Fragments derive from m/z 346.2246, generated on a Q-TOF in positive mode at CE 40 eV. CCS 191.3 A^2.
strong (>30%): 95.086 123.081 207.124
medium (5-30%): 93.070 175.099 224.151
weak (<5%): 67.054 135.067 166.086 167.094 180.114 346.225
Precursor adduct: [M+H]+. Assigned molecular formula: C18H27N5O2. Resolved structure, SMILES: C1(CNC(=O)C(C)=C2CCCC2)CC(OC)CN1c1cc(N)ncn1.
